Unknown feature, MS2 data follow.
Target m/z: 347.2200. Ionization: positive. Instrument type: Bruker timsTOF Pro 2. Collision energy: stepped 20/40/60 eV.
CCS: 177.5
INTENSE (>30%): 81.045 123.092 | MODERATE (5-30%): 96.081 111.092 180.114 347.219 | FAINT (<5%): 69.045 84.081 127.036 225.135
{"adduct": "[M+H]+", "formula": "C17H26N6O2", "smiles": "Cc1noc(CN2CCCCC(NCc3cncn3C(C)C)C2=O)n1"}
